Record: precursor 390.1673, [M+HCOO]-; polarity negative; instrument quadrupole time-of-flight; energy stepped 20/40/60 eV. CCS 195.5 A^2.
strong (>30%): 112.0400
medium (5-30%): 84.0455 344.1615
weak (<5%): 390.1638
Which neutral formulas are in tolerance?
C18H23N3O4 (+0.7 ppm), C15H30ClF2NOS (-4.0 ppm), C10H24FN5O7 (+9.0 ppm); 48 CHNOPSFCl formulas within 10 ppm
Which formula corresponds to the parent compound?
C18H23N3O4
NEUTRAL_LOSSES:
CH2O2 (formic acid from the adduct) to 344.1615
Candidate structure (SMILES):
CNC(=O)C1CC(=O)N(C2CN(C(=O)COc3ccc(C)cc3)C2)C1
Which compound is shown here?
N-methyl-1-{1-[2-(4-methylphenoxy)acetyl]azetidin-3-yl}-5-oxopyrrolidine-3-carboxamide
